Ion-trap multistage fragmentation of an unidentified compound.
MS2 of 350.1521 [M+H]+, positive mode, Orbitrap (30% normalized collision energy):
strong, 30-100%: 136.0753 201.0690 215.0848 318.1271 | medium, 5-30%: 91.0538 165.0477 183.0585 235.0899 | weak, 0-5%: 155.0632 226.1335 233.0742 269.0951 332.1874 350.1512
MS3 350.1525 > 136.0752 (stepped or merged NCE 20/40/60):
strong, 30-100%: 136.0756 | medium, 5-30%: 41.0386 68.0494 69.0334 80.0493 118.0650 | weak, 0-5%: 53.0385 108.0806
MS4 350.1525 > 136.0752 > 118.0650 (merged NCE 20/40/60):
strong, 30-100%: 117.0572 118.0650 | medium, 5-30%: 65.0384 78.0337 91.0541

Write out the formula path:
C17H24N3O3S+ -(C9H14N2O2S)-> C8H10NO+ -(H2O)-> C8H8N+
Q: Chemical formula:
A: C17H23N3O3S
Q: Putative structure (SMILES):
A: c1cccn1CCCC(=O)Nc1nc(C(=O)OC)c(CC(C)C)s1
